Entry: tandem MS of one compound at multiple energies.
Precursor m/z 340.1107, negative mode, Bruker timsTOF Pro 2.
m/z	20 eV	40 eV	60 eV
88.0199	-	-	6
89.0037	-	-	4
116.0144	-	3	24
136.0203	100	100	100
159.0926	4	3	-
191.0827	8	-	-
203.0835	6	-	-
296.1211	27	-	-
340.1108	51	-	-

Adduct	[M-H]-
Formula	C18H16FN3O3
Smiles	N#Cc1ccc(OC2CCN(c3ccc(C(=O)O)cn3)CC2)c(F)c1
